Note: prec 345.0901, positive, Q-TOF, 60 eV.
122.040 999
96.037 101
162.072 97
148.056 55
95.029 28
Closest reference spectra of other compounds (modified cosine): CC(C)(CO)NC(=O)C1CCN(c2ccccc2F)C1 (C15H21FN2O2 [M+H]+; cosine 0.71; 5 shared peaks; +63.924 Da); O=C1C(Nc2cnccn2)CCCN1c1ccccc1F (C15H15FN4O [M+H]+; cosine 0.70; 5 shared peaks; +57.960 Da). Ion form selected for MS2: [M+H]+. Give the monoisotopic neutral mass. 344.0818. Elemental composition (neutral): C12H16F4N2O3S. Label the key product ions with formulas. 162.072 C10H9FN+; 122.040 C7H5FN+; 96.037 C6H5F+. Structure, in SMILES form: COCC(C)(N)CNc1ccc(F)cc1S(=O)(=O)C(F)(F)F.
